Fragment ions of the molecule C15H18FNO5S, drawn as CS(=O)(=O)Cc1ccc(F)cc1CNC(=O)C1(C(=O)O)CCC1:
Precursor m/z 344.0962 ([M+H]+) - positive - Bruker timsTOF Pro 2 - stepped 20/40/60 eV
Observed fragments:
strong (>30%): 137.040 [C8H6FO+] 201.039 [C9H10FO2S+] 218.098 [C13H13FNO+] 246.093 [C14H13FNO2+] 298.092 [C14H17FNO3S+] 326.086 [C15H17FNO4S+]
medium (5-30%): 83.050 [C5H7O+] 109.045 [C7H6F+] 111.061 [C7H8F+] 122.053 [C8H7F+] 123.061 [C8H8F+] 136.056 [C8H7FN+] 138.072 [C8H9FN+] 164.051 [C9H7FNO+] 344.097 [C15H19FNO5S+]
weak (<5%): 99.045 [C5H7O2+] 111.045 139.056 191.075 264.104 [C14H15FNO3+]
CCS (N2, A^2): 173.1
